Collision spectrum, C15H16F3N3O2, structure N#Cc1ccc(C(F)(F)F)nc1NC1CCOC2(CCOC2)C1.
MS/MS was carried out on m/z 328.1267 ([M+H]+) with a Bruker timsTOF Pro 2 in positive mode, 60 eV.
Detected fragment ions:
67.055|22 "C5H7+"
77.039|100
79.055|47 "C6H7+"
91.055|48 "C7H7+"
93.070|25 "C7H9+"
95.086|24 "C7H11+"
118.041|23
126.016|20
144.056|49 "C8H6N3+"
151.011|23
153.026|38 "C7H3F2N2+"
168.044|54
171.017|81 "C7H2F3N2+"
174.047|41 "C9H5FN3+"
180.037|29 "C8H4F2N3+"
194.061|46
CCS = 168.4
